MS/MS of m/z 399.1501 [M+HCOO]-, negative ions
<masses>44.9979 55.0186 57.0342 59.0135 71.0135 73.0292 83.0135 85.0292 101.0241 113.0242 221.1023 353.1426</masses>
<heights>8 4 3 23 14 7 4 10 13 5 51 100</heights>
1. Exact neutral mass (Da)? 354.1526
2. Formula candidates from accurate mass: C15H27FO6S (+1.9 ppm), C14H26O10 (-2.0 ppm), C18H27ClN2OS (-3.9 ppm); 31 CHNOPSFCl formulas within 5 ppm
3. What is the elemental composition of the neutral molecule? C14H26O10
4. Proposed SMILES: C1(O)C(O)COC(OC2C(OCCC)OC(CO)C(O)C2O)C1O
5. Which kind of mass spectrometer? Orbitrap ID-X
6. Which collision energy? NCE 15/20/60 merged
